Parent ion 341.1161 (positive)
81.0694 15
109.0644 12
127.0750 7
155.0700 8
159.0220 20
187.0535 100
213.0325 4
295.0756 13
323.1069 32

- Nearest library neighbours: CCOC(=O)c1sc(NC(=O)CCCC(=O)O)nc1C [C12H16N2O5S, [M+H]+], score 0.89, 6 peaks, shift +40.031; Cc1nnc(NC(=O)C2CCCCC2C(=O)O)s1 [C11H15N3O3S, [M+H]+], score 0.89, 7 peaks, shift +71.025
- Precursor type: [M+H]+
- What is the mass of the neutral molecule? 340.1093
- Possible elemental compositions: C9H18F5N4O2P (+0.2 ppm), C10H18ClF5N4O (-0.3 ppm), C15H20N2O5S (-1.4 ppm), C14H18FN4O3P (-3.6 ppm); 40 CHNOPSFCl formulas within 5 ppm
- Identify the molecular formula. C15H20N2O5S
- Annotated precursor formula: C15H21N2O5S+
- Which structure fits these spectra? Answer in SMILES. CCOC(=O)c1sc(NC(=O)C2CCCCC2C(=O)O)nc1C
- MS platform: Orbitrap ID-X
- Collision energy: NCE 30
